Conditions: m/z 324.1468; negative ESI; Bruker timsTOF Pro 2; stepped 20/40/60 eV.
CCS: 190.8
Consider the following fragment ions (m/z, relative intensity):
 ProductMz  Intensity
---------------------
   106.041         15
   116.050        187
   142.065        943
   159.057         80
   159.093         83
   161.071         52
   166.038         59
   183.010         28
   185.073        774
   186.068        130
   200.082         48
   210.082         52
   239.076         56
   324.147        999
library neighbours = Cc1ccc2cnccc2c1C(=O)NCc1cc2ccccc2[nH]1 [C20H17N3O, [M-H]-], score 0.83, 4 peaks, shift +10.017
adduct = [M-H]-
formula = C17H19N5O2
smiles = CC(NC(=O)C=C1CCC1)c1ccc(-n2cc(C(N)=O)nn2)cc1
name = 1-{4-[1-(2-cyclobutylideneacetamido)ethyl]phenyl}-1H-1,2,3-triazole-4-carboxamide
